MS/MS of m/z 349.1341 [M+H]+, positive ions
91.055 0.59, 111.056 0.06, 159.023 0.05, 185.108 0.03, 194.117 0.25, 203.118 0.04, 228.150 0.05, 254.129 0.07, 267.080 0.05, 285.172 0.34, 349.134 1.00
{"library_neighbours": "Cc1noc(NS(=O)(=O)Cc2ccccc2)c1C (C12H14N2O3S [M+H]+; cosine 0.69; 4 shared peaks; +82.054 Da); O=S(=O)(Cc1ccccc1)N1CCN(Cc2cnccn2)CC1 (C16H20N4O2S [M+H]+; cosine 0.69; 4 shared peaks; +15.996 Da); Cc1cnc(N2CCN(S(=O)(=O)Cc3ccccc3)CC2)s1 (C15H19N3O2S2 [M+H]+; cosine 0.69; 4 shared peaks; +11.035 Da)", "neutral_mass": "348.1256", "formula": "C16H20N4O3S", "fragments": "267.080 C12H15N2O3S+, 111.056 C5H7N2O+, 91.055 C7H7+", "smiles": "CN1C(=O)CC(NS(=O)(=O)Cc2ccccc2)C1c1ccnn1C", "instrument": "Bruker timsTOF Pro 2", "collision_energy": "20 eV", "ccs": "179.0"}
